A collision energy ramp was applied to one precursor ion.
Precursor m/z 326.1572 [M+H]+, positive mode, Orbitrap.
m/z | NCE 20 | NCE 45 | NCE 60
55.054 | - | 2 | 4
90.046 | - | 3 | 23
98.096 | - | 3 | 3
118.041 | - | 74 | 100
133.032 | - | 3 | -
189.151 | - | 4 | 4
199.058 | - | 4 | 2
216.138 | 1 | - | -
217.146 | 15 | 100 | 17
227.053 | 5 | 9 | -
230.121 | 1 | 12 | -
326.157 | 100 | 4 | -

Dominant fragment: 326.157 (C20H24NOS+) at low energy, 118.041 (C8H6O+) at high energy.
{"fragments": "217.146 C14H19NO+, 118.041 C8H6O+, 90.046 C7H6+", "formula": "C20H23NOS", "smiles": "O=C(c1ccc(CSc2ccccc2)cc1)N1CCCCCC1"}
